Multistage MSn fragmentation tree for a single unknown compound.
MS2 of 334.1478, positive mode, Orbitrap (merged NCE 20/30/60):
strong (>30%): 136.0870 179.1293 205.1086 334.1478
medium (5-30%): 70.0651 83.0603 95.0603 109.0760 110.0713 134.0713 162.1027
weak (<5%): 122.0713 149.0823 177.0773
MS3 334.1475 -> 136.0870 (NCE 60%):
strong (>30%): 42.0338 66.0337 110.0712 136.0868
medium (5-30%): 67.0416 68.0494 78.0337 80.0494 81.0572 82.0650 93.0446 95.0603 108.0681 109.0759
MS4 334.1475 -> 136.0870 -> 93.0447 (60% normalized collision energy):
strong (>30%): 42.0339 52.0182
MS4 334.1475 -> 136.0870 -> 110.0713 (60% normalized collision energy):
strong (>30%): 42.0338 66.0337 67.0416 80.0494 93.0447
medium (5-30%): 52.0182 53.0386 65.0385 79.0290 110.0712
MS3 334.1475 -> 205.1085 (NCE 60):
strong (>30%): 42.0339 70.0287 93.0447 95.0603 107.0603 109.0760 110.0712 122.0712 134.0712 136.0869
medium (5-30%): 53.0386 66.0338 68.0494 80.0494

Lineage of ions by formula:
C16H18F2N5O+ -(C9H8F2N2O)-> C7H10N3+ -(C2H5N)-> C5H5N2+
C16H18F2N5O+ -(C9H8F2N2O)-> C7H10N3+ -(C2H2)-> C5H8N3+
C16H18F2N5O+ -(C6H5F2N)-> C10H13N4O+
{"adduct": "[M+H]+", "formula": "C16H17F2N5O", "smiles": "Cc1ccc(N2CCN(C(=O)Nc3cc(F)cc(F)c3)CC2)nn1", "name": "N-(3,5-difluorophenyl)-4-(6-methylpyridazin-3-yl)piperazine-1-carboxamide"}
